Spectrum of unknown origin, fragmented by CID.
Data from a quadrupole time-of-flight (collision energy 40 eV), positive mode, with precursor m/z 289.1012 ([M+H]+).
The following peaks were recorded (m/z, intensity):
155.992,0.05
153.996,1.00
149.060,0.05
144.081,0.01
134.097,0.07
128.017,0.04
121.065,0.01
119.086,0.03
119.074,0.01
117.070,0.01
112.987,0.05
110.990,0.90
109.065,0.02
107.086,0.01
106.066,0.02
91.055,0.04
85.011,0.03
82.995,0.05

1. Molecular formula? C15H16N2O2S
2. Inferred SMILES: CCc1cc(NC(=O)c2ccc(C(N)=O)s2)ccc1C
